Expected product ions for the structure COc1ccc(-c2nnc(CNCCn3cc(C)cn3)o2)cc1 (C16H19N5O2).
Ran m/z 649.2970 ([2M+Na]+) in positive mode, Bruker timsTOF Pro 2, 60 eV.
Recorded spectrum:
abundant: 166.0694 / 336.1432
less abundant: 109.0770 / 125.1071 / 137.1055 / 137.1089 / 150.0566
low abundance: 126.1048 / 137.1026 / 138.1031 / 158.0597 / 189.1008
CCS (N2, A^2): 255.2
